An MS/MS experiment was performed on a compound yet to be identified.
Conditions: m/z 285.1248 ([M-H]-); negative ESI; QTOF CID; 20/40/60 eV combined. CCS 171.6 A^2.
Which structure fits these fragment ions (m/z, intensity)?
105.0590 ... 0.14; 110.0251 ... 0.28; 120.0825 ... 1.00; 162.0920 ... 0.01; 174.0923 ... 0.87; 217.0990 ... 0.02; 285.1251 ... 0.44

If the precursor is [M-H]-, then M = 285.1248 + 1.0073 = 286.1321 Da.
A 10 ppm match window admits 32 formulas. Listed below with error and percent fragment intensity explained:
C16H18N2O3 +1.2 ppm, 100%
C11H19ClN6O +4.2 ppm, 100%
C10H19N6O2P +4.8 ppm, 100%
C9H15FN8O2 +6.6 ppm, 100%
Equal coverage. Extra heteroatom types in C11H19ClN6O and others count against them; C16H18N2O3 stands (+1.2 ppm, RDBE 9).
Which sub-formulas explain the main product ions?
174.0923 C11H12NO-, loss of C5H5NO2
120.0825 C8H10N-, loss of C8H7NO3
110.0251 C5H4NO2-, loss of C11H13NO
105.0590 C7H7N-, loss of C9H10NO3
This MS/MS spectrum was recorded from CCc1cccc(NC(=O)CCNC(=O)c2ccco2)c1, which has the formula C16H18N2O3.
Remember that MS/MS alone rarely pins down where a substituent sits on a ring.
